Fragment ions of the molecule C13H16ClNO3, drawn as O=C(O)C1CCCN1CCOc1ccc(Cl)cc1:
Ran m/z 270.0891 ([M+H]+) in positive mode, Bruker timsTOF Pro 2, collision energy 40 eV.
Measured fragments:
96.082[100]; 224.084[76]; 97.089[74]; 82.066[21]; 70.066[19]; 91.055[19]; 142.087[16]; 155.026[15]
